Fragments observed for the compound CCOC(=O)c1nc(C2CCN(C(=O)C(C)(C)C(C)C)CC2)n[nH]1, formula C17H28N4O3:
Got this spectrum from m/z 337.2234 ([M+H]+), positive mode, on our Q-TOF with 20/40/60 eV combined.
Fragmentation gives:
85.1016	100	C6H13+
225.1350	32	C10H17N4O2+
337.2243	24	C17H29N4O3+
179.0934	11	C8H11N4O+
223.1198	5	C10H15N4O2+
123.0920	4
111.0923	4
94.0655	2	C6H8N+
